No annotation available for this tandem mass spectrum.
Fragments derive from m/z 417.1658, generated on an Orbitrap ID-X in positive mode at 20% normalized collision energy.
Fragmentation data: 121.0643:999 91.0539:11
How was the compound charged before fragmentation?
[M+H]+
Neutral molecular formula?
C21H24N2O7
Resolved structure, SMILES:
c1ccc(COc2coc(C(=O)N3CCN(C(=O)OCC)CC3)cc2=O)cc1OC
